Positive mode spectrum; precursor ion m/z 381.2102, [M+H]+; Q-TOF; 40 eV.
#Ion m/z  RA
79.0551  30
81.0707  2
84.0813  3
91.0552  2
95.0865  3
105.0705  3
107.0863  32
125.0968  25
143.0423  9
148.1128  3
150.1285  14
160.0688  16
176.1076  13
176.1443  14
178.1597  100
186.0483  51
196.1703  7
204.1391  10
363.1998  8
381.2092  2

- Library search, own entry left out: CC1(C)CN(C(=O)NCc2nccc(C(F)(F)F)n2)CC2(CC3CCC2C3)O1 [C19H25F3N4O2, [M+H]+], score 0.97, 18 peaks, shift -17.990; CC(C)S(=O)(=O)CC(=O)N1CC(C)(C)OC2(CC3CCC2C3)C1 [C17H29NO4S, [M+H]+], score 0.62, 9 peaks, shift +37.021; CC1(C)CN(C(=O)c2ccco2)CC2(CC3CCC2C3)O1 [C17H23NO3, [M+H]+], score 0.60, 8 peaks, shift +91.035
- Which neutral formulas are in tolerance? C14H29F5N4S (-1.0 ppm), C19H26F2N4O2 (+1.4 ppm), C9H24F4N10O2 (+2.5 ppm), C25H24N4 (+7.4 ppm), C14H24F4N8 (-8.1 ppm); 57 CHNOPSFCl formulas within 10 ppm
- Best-fit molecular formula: C19H26F2N4O2
- Give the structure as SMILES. CC1(C)CN(C(=O)NCc2nccc(C(F)F)n2)CC2(CC3CCC2C3)O1
